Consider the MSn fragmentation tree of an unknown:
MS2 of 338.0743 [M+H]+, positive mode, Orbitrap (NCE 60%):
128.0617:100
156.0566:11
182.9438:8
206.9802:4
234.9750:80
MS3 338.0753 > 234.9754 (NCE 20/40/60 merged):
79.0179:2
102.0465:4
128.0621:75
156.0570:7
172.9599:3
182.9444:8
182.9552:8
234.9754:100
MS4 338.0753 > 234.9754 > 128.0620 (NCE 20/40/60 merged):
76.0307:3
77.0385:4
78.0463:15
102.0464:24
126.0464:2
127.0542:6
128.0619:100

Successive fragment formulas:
C16H21BrNO2+ -(C5H13NO)-> C11H8BrO+ -(CBrO)-> C10H8+
1. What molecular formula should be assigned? C16H20BrNO2
2. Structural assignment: CCOCCCNCc1ccc(-c2ccc(Br)cc2)o1
